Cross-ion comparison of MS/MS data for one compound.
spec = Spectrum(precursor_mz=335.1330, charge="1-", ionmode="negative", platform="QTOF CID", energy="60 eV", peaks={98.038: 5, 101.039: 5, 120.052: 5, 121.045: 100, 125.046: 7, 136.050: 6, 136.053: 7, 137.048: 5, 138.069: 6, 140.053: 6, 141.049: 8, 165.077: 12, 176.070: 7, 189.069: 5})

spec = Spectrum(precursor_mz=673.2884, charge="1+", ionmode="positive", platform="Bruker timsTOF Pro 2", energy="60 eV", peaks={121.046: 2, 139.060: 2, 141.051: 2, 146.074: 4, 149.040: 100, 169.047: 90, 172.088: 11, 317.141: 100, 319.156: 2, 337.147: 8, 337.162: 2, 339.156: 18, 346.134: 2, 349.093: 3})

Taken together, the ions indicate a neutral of 336.1403 from 335.1330 as [M-H]-; 336.1406 from 673.2884 as [2M+H]+.
FORMULA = C16H18F2N4O2
FRAGMENTS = from the [2M+H]+ precursor, 337.147 C16H19F2N4O2+, 317.141 C16H18FN4O2+
SMILES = CC(F)(F)c1ccc(C(=O)N2CCCC(c3nc(=O)[nH][nH]3)C2)cc1
NAME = 5-{1-[4-(1,1-difluoroethyl)benzoyl]piperidin-3-yl}-2,3-dihydro-1H-1,2,4-triazol-3-one
